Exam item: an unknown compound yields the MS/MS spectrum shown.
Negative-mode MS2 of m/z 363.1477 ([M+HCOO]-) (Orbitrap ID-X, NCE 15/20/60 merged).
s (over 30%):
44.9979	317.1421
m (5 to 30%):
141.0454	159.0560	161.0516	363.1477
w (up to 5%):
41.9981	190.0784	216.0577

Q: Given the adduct [M+HCOO]-, what is the neutral mass? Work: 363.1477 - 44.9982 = 318.1495 Da.
Taking C16H19FN4O2 from the 17 candidates at 5 ppm (+0.9 ppm error, RDBE 9).
So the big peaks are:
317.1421 C16H18FN4O2-, loss of formic acid from the adduct (CH2O2)
161.0516 C9H6FN2-, loss of C8H14N2O4
141.0454 C9H5N2-, loss of C8H15FN2O4
Portions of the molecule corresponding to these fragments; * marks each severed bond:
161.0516 *c1ccc(-n2ccnc2)c(F)c1
141.0454 *c1ccc(-n2ccnc2)c(*)c1
Confirmed: CC1(NC(=O)NCc2ccc(-n3ccnc3)c(F)c2)CCOC1 (C16H19FN4O2).
